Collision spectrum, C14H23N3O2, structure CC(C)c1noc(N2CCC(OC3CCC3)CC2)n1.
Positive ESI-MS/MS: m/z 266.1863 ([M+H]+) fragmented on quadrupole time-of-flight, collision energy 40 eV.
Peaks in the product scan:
69.009 60 C2HN2O+
82.066 19 C5H8N+
84.082 100 C5H10N+
110.061 32 C6H8NO+
128.071 12
140.082 9 C6H10N3O+
194.129 12 C10H16N3O+
212.140 84 C10H18N3O2+
